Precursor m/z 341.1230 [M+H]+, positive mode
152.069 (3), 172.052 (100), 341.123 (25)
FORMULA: C15H15F3N4O2
FRAGMENTS: 152.069 C6H9F3N+
RDBE: 9
GROUPS: amide, benzene ring, morpholine, trifluoromethyl
SMILES: c1(-n2ncc(C(=O)N3CCOC(C)C3C(F)(F)F)n2)ccccc1
INSTRUMENT: Bruker timsTOF Pro 2
COLLISION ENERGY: 20 eV
CCS: 172.3
